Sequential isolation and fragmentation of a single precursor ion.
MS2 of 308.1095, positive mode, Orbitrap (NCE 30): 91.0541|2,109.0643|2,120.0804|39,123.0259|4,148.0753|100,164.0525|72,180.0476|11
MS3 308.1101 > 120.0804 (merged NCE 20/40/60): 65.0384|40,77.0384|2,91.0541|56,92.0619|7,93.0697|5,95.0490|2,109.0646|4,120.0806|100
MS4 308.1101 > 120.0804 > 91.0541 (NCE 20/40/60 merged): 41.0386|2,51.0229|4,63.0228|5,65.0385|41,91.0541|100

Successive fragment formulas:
C19H18NOS+ -(C11H8OS)-> C8H10N+ -(CH3N)-> C7H7+
How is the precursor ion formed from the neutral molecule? [M+H]+. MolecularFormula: C19H17NOS. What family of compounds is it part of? Benzenoids > Naphthalenes. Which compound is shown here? tolnaftate. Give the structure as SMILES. Cc1cccc(N(C)C(=S)Oc2ccc3ccccc3c2)c1.
